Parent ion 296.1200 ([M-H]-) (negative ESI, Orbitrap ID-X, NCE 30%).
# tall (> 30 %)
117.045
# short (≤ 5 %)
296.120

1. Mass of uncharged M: 297.1277
2. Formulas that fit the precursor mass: C7H14F3N9O (-0.2 ppm), C17H16FN3O (-1.6 ppm), C20H15N3 (+2.3 ppm), C10H13F2N9 (+3.6 ppm); 14 CHNOPSFCl formulas within 5 ppm
3. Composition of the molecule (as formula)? C17H16FN3O
4. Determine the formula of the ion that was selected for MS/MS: C17H15FN3O-
5. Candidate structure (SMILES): CC(Cn1ncc2ccccc21)C(=O)Nc1ccc(F)cc1
